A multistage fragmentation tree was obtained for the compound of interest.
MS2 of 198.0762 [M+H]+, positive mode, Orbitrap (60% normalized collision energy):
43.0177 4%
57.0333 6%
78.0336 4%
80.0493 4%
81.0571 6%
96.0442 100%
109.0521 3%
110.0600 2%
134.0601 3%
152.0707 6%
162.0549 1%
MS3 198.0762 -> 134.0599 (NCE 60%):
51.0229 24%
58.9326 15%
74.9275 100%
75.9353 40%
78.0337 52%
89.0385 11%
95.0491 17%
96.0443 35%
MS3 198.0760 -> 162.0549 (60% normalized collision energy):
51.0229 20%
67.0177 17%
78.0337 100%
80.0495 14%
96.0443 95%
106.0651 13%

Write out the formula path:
C9H12NO4+ -(CH4O3)-> C8H8NO+
C9H12NO4+ -(H4O2)-> C9H8NO2+
1. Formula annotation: C9H11NO4
2. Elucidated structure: CC(O)(Cn1ccccc1=O)C(=O)O
